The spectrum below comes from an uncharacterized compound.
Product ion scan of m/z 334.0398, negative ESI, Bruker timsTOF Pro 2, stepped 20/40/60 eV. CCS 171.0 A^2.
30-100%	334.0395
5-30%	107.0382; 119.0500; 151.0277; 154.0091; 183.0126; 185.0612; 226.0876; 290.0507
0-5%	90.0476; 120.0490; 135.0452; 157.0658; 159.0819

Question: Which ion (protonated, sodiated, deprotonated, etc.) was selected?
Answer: [M-H]-
Question: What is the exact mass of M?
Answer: 335.0464
Question: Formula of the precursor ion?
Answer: C15H12NO6S-
Question: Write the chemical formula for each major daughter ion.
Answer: 290.0507 C14H12NO4S-, 183.0126 C8H7O3S-, 151.0277 C7H5NO3-, 119.0500 C8H7O-, 107.0382 C6H5NO-
Question: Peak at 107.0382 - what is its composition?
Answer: C6H5NO-
Question: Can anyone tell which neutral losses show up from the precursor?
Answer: CO2 (carbon dioxide) to 290.0507
Question: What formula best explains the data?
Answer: C15H13NO6S
Question: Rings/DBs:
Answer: 10
Question: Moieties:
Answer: carboxylic acid; phenol; aniline nitrogen; sulfonamide; benzene ring
Question: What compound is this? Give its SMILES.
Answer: O=C(O)c1ccc(NS(=O)(=O)c2ccc3c(c2)COC3)cc1O
Question: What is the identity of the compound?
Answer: 4-(1,3-dihydro-2-benzofuran-5-sulfonamido)-2-hydroxybenzoic acid
